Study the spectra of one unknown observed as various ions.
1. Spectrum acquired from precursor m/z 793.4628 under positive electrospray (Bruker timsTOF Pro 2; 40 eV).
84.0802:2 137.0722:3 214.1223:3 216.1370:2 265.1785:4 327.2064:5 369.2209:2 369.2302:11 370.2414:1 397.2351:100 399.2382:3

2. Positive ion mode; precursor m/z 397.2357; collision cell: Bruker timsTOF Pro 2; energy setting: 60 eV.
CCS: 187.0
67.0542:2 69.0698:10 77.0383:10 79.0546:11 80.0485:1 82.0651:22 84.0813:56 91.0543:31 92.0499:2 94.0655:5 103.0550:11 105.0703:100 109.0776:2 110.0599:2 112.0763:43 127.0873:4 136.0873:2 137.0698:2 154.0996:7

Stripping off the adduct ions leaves 396.2278 from 793.4628 as [2M+H]+; 396.2284 from 397.2357 as [M+H]+.
1. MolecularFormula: C21H28N6O2
2. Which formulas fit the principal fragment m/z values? from the [M+H]+ precursor, 112.0763 C6H10NO+, 105.0703 C8H9+, 91.0543 C7H7+, 84.0813 C5H10N+, 82.0651 C5H8N+
3. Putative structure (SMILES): O=C(NC1CCN(C(=O)CCc2ccccc2)CC1)C1CCc2nnnn2CC1
4. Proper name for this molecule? N-[1-(3-phenylpropanoyl)piperidin-4-yl]-5H,6H,7H,8H,9H-[1,2,3,4]tetrazolo[1,5-a]azepine-7-carboxamide
